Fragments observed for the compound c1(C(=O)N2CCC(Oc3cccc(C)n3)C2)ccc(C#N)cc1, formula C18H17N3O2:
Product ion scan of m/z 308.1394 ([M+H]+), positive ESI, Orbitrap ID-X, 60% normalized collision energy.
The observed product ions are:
65.0383 2
92.0491 8
102.0335 3
110.0597 63
120.0440 14
130.0285 100
130.0391 30
